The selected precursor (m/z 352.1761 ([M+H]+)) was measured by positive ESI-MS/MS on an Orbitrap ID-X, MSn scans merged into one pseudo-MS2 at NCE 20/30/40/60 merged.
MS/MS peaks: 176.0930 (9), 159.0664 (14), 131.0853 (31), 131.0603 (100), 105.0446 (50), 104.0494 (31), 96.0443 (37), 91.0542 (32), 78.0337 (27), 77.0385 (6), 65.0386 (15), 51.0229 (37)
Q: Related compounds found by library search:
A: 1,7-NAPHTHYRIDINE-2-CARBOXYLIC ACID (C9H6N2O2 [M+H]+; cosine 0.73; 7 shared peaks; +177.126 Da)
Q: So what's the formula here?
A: C19H21N5O2
Q: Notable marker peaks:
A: 91.0542 = benzyl/tropylium, 77.0385 = phenyl
Q: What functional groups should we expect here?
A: amide, alcohol, benzene ring, pyridine
Q: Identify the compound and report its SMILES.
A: CC(O)(CCc1ccccc1)C(=O)NCc1nc(-c2ccccn2)n[nH]1
